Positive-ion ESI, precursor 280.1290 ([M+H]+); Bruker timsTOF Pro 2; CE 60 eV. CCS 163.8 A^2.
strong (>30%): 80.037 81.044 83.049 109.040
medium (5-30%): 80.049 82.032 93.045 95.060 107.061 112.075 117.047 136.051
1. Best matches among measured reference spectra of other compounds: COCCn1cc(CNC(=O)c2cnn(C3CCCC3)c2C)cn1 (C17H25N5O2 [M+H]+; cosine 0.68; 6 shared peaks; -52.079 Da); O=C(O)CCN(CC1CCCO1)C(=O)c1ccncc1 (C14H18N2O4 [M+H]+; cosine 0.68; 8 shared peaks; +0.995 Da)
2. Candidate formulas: C13H17N3O4 (-0.7 ppm), C13H23ClFNS (-2.3 ppm), C8H17F4N3O3 (+4.0 ppm); 18 CHNOPSFCl formulas within 10 ppm
3. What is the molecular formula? C13H17N3O4
4. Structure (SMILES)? O=C(O)CCN(CC1CCCO1)C(=O)c1ccnnc1
